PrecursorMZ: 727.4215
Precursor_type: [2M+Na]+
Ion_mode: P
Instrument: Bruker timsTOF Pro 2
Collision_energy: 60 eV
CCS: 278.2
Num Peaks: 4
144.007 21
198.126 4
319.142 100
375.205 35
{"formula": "C22H28N2O2", "fragments": "375.205 C22H28N2NaO2+; 319.142 C18H20N2NaO2+; 144.007 C6H3NNaO2+", "smiles": "CC(C)(C)n1cccc(C(=O)NC2(Cc3ccccc3)CC2(C)C)c1=O"}
